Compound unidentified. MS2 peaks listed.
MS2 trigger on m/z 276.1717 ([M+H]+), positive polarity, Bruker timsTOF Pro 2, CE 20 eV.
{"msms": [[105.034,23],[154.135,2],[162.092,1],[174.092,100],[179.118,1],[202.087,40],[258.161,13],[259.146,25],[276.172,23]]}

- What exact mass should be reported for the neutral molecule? 275.1634
- Any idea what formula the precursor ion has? C15H22N3O2+
- What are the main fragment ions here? 259.146 C15H19N2O2+; 258.161 C15H20N3O+; 202.087 C12H12NO2+; 174.092 C11H12NO+; 105.034 C7H5O+
- m/z 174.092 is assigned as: C11H12NO+
- Can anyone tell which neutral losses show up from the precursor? H3N (ammonia) to 259.146, H2O (water) to 258.161
- Are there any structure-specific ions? 105.034 = benzoyl
- Predicted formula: C15H21N3O2
- Count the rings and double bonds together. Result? 7
- Substructures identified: amide; primary amine; benzene ring; pyrrolidine
- Resolved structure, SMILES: NCCCNC(=O)C1CCCN1C(=O)c1ccccc1
